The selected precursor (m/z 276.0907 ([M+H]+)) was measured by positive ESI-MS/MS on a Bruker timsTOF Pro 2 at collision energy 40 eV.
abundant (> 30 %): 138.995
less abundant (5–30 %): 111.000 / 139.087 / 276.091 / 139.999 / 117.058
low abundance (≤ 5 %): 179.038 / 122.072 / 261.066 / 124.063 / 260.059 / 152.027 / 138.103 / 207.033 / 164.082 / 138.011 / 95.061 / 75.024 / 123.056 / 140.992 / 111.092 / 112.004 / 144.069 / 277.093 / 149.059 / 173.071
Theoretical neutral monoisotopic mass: 275.0825
Top-ranked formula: C14H14ClN3O
Assign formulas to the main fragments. 261.066 C13H12ClN3O+; 260.059 C13H11ClN3O+; 138.995 C7H4ClO+; 122.072 C6H8N3+; 111.000 C6H4Cl+
Structure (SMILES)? c1cccc(Cl)c1C(=O)Nc1cnc(C(C)C)nc1
